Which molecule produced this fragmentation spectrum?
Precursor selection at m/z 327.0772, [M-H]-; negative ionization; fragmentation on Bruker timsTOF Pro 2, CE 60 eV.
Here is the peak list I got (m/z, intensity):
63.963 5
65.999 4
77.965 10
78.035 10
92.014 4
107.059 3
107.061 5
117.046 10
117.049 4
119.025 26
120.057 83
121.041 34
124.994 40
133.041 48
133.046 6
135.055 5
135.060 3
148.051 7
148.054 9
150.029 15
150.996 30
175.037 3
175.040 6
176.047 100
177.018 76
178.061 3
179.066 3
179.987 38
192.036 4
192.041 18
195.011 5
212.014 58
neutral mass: 328.0841
fragments: 212.014 C7H6N3O3S-; 179.987 C6H2N3O2S-; 176.047 C8H6N3O2-; 148.051 C7H6N3O-; 120.057 C6H6N3-; 77.965 NO2S-; 63.963 O2S-
formula: C12H16N4O5S
groups: alcohol, sulfonamide, pyridine, pyrimidine
smiles: CCC(CO)NS(=O)(=O)c1cnc2c(c1)c(=O)[nH]c(=O)n2C
